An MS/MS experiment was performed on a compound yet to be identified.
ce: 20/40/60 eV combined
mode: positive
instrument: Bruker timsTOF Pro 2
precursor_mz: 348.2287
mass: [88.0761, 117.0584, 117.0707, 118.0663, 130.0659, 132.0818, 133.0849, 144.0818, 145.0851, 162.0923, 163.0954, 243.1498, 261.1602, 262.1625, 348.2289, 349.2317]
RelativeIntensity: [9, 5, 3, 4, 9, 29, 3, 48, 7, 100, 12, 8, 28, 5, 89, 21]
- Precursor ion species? [M+H]+
- State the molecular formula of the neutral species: C19H29N3O3
- Tentative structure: CC(C)(CNC(=O)CN1CC(O)Cc2ccccc21)N1CCOCC1
